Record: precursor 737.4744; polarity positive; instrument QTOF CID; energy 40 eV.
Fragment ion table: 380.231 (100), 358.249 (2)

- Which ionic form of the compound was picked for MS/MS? [2M+Na]+
- Mass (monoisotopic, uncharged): 357.2416
- Elemental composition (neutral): C21H31N3O2
- Assigned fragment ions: 380.231 C21H31N3NaO2+
